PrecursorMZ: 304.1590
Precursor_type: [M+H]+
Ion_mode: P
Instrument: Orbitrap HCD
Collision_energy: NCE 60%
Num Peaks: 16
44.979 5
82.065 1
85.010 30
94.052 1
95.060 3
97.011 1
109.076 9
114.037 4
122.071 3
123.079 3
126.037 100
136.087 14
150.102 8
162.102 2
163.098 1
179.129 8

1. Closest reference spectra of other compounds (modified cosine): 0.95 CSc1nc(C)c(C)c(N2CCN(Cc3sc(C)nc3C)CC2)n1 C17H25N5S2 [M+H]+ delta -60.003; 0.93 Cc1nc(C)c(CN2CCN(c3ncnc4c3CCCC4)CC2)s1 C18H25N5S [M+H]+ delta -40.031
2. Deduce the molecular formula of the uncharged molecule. C15H21N5S
3. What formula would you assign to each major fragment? 179.129 C9H15N4+, 150.102 C8H12N3+, 136.087 C7H10N3+, 126.037 C6H8NS+, 114.037 C5H8NS+, 95.060 C5H7N2+
4. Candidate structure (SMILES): Cc1nc(C)c(CN2CCN(c3ncncc3C)CC2)s1
